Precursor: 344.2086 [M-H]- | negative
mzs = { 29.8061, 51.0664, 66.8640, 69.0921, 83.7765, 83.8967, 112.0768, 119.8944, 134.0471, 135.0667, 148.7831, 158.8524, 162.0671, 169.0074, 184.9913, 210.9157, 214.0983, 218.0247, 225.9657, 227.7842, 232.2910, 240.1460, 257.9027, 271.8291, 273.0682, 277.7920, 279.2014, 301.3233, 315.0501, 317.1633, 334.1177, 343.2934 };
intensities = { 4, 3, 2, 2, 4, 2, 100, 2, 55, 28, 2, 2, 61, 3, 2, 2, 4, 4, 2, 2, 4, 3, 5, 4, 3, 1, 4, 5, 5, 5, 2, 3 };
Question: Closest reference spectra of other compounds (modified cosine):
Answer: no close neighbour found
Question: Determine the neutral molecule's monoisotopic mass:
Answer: 345.2165
Question: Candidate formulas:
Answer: C18H35NOS2 (-0.4 ppm), C13H28ClN9 (+0.7 ppm), C18H27N5O2 (-1.7 ppm), C12H29F2N5O4 (-8.4 ppm); 19 CHNOPSFCl formulas within 10 ppm
Question: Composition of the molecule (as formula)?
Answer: C18H27N5O2
Question: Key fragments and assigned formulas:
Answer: 214.0983 C12H12N3O-; 162.0671 C8H8N3O-; 135.0667 C6H7N4-; 112.0768 C6H10NO-
Question: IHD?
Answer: 8
Question: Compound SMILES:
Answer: CCCC(=O)N1CCCC(C(=O)Nc2cncnc2N2CCCC2)C1
Question: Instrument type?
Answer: Bruker timsTOF Pro 2
Question: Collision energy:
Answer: 60 eV
Question: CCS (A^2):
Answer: 195.8
